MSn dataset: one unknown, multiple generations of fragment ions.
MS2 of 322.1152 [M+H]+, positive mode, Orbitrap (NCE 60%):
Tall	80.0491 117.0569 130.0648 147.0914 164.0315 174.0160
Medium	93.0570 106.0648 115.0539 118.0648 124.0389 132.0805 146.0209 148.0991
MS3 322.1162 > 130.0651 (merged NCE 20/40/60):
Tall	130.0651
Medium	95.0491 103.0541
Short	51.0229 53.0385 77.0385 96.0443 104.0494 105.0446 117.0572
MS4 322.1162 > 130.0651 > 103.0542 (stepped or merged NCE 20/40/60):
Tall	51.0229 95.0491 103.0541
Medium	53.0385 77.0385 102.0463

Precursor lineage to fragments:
C16H15F3N3O+ -(C7H7F3N2O)-> C9H8N+ -(CHN)-> C8H7+
{"formula": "C16H14F3N3O", "smiles": "O=C(c1ccc(C(F)(F)F)nc1)N1CCCC1c1cccnc1"}
